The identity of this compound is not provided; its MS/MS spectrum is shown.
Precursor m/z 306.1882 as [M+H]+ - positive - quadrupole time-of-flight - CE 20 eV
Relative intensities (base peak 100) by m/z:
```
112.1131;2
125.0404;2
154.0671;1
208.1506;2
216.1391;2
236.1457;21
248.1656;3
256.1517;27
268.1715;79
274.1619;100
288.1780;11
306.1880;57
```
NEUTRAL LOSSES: H2O (water) to 288.1780; CH4O (methanol) to 274.1619
FORMULA: C15H25F2NO3
SMILES: COCC1CCCCN(C(=O)C(F)(F)C2(O)CCCC2)C1
